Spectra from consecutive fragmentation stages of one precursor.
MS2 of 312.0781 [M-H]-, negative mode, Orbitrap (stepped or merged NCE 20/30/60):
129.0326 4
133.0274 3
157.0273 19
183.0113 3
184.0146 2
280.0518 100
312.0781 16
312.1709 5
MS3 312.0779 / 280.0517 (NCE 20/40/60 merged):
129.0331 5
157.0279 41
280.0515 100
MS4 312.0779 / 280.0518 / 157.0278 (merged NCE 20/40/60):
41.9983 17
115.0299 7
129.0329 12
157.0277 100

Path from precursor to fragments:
C16H11FN3O3-, minus CH4O gives C15H7FN3O2-, minus C7H4FO gives C8H3N3O-
formula: C16H12FN3O3
smiles: COC(=O)Nc1nc2ccc(C(=O)c3ccc(F)cc3)cc2[nH]1
name: Flubendazole
